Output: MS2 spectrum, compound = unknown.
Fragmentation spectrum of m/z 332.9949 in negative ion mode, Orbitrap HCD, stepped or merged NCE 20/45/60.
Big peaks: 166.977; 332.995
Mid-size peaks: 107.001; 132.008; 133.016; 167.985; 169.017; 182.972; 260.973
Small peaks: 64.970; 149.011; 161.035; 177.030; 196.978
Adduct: [M-H]-
Neutral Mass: 334.0026
Precursor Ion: C11H10ClN2O6S-
Fragments: 260.973 C8H6ClN2O4S-, 167.985 C7H3ClNO2-, 132.008 C7H2NO2-, 64.970 HO2S-
Formula: C11H11ClN2O6S
Rdbe: 7
Groups: carboxylic acid; sulfonamide; benzene ring; aryl chloride
Smiles: CN(CCC(=O)O)S(=O)(=O)c1cc2oc(=O)[nH]c2cc1Cl
Name: 3-(N-methyl-5-chloro-2-oxo-2,3-dihydro-1,3-benzoxazole-6-sulfonamido)propanoic acid
